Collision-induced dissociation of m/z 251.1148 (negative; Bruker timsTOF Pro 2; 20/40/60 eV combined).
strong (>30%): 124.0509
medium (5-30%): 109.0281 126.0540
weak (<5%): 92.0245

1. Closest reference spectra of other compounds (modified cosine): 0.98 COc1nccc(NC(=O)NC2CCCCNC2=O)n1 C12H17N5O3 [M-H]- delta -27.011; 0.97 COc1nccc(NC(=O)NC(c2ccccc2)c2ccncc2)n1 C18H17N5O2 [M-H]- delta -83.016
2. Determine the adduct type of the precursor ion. [M-H]-
3. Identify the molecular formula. C11H16N4O3
4. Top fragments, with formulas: 124.0509 C5H6N3O-; 109.0281 C6H5O2-; 92.0245 C4H2N3-
5. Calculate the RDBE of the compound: 6
6. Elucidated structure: COc1nccc(NC(=O)NC2(CO)CCC2)n1
